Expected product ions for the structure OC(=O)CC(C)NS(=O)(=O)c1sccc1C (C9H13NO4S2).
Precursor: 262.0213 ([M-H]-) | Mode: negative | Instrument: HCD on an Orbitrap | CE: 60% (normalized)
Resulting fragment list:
intense (> 30 %): m/z 77.9652 [NO2S-]
moderate (5–30 %): m/z 175.9848 [C5H6NO2S2-] / 97.0116 [C5H5S-]
faint (≤ 5 %): m/z 79.9809 [H2NO2S-] / 78.9731 [HNO2S-]
